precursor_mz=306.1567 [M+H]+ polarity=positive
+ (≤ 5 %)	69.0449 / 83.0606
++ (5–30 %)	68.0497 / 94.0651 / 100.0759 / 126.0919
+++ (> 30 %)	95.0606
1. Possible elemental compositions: C14H19N5O3 (+2.1 ppm), C12H21F2N5S (+2.8 ppm), C13H24ClN3O3 (-3.9 ppm), C9H20ClN9O (+4.9 ppm), C12H16FN9 (-6.1 ppm); 18 CHNOPSFCl formulas within 10 ppm
2. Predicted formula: C14H19N5O3
3. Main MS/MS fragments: 126.0919 C7H12NO+; 100.0759 C5H10NO+; 95.0606 C5H7N2+
4. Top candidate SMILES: o1nc(C)nc1C1CC(OC)CN1C(=O)C(C)n1cccn1
5. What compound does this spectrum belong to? 1-[4-methoxy-2-(3-methyl-1,2,4-oxadiazol-5-yl)pyrrolidin-1-yl]-2-(1H-pyrazol-1-yl)propan-1-one
6. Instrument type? Bruker timsTOF Pro 2
7. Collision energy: 40 eV
8. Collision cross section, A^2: 166.9
